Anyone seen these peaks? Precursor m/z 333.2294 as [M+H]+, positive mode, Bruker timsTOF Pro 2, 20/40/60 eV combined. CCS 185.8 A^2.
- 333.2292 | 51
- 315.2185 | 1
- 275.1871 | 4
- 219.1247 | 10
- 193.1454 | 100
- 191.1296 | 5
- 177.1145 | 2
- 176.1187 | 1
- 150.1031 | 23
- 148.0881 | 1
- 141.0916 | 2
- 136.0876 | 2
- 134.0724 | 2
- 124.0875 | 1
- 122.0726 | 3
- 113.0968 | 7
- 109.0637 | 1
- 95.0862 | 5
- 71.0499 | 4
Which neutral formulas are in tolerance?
C15H29FN4O3 (-0.7 ppm), C18H28N4O2 (+2.7 ppm), C13H28F4N4O (+6.6 ppm), C17H32O6 (+6.7 ppm); 14 CHNOPSFCl formulas within 10 ppm
Top-ranked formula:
C18H28N4O2
Q: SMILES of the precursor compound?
CCC1OCCCC1C(=O)N1CCN(c2cc(C3CC3)n[nH]2)CC1
